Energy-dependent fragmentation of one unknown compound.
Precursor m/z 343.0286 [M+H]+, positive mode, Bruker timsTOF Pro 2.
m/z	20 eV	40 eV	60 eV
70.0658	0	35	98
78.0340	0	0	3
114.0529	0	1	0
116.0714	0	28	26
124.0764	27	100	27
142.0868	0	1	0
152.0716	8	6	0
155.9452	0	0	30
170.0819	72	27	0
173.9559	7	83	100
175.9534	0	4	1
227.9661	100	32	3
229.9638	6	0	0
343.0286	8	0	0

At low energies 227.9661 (C8H7BrNO2+) dominates the spectrum; 173.9559 (C5H5BrNO+) does so at high energies.
Fragments	227.9661 C8H7BrNO2+; 173.9559 C5H5BrNO+; 170.0819 C8H12NO3+; 155.9452 C5H3BrN+; 124.0764 C7H10NO+; 116.0714 C5H10NO2+; 70.0658 C4H8N+
Formula	C13H15BrN2O4
Smiles	C(Cn1cc(Br)ccc1=O)C(=O)N1CCCC1C(=O)O
